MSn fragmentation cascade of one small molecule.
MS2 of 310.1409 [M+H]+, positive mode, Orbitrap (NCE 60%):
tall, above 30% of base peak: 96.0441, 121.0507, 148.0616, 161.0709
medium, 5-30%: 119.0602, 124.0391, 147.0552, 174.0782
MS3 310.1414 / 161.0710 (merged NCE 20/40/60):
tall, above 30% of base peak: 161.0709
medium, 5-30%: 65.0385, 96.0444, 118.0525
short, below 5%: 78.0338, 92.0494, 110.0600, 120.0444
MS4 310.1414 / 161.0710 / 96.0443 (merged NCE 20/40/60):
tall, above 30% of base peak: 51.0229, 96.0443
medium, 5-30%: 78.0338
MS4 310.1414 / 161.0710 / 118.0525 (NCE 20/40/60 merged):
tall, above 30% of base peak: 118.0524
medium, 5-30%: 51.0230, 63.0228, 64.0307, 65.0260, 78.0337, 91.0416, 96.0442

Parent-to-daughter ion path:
C15H16N7O+, minus C6H7N5 gives C9H9N2O+, minus C4H3N gives C5H6NO+
C15H16N7O+, minus C6H7N5 gives C9H9N2O+, minus C2H3O gives C7H6N2+
Q: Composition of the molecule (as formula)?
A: C15H15N7O
Q: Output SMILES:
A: CN(C(=O)c1ccccn1)C1CN(c2ccc3nncn3n2)C1
